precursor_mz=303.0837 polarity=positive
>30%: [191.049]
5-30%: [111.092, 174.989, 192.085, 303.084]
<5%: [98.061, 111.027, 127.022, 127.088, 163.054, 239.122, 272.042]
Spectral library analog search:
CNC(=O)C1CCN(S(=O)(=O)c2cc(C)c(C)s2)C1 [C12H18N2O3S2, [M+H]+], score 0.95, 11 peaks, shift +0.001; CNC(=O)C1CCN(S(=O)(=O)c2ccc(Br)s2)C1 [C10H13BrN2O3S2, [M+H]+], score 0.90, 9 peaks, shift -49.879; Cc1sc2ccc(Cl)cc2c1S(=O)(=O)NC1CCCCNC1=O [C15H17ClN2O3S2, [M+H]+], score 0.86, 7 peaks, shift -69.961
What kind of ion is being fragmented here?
[M+H]+
Formula:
C12H18N2O3S2
Annotated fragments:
191.049 C6H11N2O3S+, 174.989 C6H7O2S2+, 111.092 C6H11N2+
What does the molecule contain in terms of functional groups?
amide; sulfonamide; pyrrolidine; thiophene
Structure, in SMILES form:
CNC(=O)C1CCN(S(=O)(=O)c2sc(C)cc2C)C1
Instrument:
Bruker timsTOF Pro 2
Which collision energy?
20 eV
Collision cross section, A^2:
163.9
